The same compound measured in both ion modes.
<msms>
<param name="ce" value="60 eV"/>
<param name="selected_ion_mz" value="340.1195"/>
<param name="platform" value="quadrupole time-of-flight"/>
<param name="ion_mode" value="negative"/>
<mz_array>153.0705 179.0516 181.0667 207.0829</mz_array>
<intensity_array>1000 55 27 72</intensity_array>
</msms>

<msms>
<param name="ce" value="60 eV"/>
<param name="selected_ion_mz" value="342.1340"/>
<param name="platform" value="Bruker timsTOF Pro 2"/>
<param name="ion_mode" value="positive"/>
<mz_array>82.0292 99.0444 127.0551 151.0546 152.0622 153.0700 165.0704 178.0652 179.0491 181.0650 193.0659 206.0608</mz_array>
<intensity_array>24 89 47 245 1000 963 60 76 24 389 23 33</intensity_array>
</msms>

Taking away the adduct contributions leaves 341.1268 from 340.1195 as [M-H]-, 341.1267 from 342.1340 as [M+H]+.
Formula	C19H19NO5
Fragments	from the [M+H]+ precursor, 181.0650 C13H9O+; 153.0700 C12H9+; 152.0622 C12H8+; 151.0546 C12H7+; 99.0444 C5H7O2+
Smiles	O=C(O)c1ccccc1-c1ccccc1C(=O)NCC1COCCO1
Name	2'-{[(1,4-dioxan-2-yl)methyl]carbamoyl}-[1,1'-biphenyl]-2-carboxylic acid
